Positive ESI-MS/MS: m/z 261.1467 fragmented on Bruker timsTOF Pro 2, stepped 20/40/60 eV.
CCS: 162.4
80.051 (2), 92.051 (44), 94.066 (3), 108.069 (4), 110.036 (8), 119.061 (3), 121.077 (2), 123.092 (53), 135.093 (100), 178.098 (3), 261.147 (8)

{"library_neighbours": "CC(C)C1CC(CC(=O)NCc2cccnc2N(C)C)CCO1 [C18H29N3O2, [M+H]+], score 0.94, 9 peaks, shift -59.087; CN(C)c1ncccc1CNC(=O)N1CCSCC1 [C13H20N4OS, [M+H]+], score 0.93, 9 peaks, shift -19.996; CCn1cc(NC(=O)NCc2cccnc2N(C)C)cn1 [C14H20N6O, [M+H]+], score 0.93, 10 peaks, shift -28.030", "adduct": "[M+H]+", "neutral_mass": "260.1386", "candidate_formulas": "C14H19F3O (+2.4 ppm), C12H16N6O (+3.3 ppm), C14H22F2S (-6.2 ppm), C17H18F2 (+6.8 ppm), C11H20N2O5 (+8.5 ppm); 14 CHNOPSFCl formulas within 10 ppm", "formula": "C12H16N6O", "fragments": "135.093 C8H11N2+; 123.092 C7H11N2+; 110.036 C4H4N3O+; 108.069 C6H8N2+; 92.051 C6H6N+", "smiles": "CN(C)c1ncccc1CNC(=O)Nc1cn[nH]c1", "name": "1-{[2-(dimethylamino)pyridin-3-yl]methyl}-3-(1H-pyrazol-4-yl)urea"}
